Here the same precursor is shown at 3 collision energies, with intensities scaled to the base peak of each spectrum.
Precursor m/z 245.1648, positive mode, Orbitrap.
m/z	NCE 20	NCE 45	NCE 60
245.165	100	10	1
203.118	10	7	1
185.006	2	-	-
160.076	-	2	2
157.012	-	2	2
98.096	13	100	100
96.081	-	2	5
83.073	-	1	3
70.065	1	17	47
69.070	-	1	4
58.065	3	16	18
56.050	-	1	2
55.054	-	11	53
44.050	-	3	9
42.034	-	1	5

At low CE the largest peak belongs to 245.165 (C15H21N2O+); by high CE, 98.096 (C6H12N+) is largest.
Adduct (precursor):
[M+H]+
Assign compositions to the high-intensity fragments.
203.118 C12H15N2O+; 98.096 C6H12N+; 70.065 C4H8N+; 58.065 C3H8N+; 55.054 C4H7+
Which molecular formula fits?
C15H20N2O
Assign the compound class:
Lupin alkaloids
Translate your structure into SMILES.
C=CCCN1CC2CC(C1)c1cccc(=O)n1C2
Exam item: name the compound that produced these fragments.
Rhombifoline
